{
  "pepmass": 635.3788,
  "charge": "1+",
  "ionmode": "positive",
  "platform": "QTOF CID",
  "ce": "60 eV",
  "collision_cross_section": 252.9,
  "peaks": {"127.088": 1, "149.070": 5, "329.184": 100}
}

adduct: [2M+Na]+
formula: C17H26N2O3
precursor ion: C34H52N4NaO6+
rdbe: 6
smiles: NC(=O)N1CCCC1COC(=O)C12CC3CC(CC(C3)C1)C2
